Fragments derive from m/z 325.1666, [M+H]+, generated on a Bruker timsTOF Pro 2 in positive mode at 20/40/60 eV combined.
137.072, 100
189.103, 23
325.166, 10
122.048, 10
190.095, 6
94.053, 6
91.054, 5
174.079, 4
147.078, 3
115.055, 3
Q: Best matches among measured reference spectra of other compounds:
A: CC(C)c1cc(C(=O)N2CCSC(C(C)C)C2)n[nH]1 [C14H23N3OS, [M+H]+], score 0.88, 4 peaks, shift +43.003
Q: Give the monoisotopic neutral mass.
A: 324.1586
Q: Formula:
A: C18H20N4O2
Q: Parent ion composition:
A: C18H21N4O2+
Q: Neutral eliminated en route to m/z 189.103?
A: C7H8N2O
Q: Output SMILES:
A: COc1cccc(C2(c3noc(-c4cc(C(C)C)[nH]n4)n3)CC2)c1
